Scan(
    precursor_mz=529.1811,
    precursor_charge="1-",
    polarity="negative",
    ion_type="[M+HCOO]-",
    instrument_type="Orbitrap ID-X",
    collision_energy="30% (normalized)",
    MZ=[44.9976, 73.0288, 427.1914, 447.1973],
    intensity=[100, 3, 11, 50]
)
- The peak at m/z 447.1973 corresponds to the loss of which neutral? CH3ClO2
- State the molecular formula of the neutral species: C25H31ClF2O5
- Molecule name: Halobetasol propionate
- Tentative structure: CCC(=O)OC1(C(=O)CCl)C(C)CC2C3CC(F)C4=CC(=O)C=CC4(C)C3(F)C(O)CC21C
